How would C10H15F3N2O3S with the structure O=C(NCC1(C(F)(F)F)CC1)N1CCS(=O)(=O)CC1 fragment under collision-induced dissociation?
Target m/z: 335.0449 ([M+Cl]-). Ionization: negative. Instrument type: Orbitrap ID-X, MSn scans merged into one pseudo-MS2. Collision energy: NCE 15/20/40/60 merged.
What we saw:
63.9622 | 13 / 64.9701 | 3 / 134.0281 | 34 / 170.0044 | 7 / 207.0749 | 3 / 299.0681 | 18 /
335.0446 | 100
